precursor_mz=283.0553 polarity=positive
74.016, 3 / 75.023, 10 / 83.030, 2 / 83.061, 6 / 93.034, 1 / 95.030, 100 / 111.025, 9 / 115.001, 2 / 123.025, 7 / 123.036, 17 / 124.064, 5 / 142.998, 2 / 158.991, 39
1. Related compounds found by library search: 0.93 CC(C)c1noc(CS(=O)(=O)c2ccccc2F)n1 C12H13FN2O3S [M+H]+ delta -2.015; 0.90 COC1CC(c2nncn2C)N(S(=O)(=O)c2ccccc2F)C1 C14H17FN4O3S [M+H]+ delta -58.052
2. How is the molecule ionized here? [M+H]+
3. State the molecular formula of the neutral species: C12H11FN2O3S
4. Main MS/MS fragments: 158.991 C6H4FO2S+, 95.030 C6H4F+, 83.061 C4H7N2+, 75.023 C6H3+
5. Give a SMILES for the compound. O=S(=O)(Cc1nc(C2CC2)no1)c1ccccc1F
6. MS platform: Bruker timsTOF Pro 2
7. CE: 40 eV
8. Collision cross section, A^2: 156.4
